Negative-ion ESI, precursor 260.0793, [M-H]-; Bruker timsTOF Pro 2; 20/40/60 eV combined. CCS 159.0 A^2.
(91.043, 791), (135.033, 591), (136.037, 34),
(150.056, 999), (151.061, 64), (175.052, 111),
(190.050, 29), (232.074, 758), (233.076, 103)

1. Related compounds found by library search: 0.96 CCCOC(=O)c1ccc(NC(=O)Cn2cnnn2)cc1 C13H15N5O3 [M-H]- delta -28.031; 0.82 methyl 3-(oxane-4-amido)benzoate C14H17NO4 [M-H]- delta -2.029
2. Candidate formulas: C11H11N5O3 (+1.5 ppm), C7H15F3N3O2P (+4.5 ppm), C9H16N3O4P (-4.8 ppm), C6H11F4N5O2 (+6.5 ppm); 21 CHNOPSFCl formulas within 10 ppm
3. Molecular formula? C11H11N5O3
4. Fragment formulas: 150.056 C8H8NO2-, 91.043 C6H5N-
5. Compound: methyl 4-[2-(1H-1,2,3,4-tetrazol-1-yl)acetamido]benzoate
6. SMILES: COC(=O)c1ccc(NC(=O)Cn2cnnn2)cc1
